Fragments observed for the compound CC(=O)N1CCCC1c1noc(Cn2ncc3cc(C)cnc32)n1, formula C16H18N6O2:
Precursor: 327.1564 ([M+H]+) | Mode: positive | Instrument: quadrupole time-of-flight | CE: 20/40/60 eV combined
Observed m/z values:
> 70.0660[100]
> 112.0761[43]
> 134.0718[3]
> 146.0721[7]
> 327.1568[35]
Collision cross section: 172.6
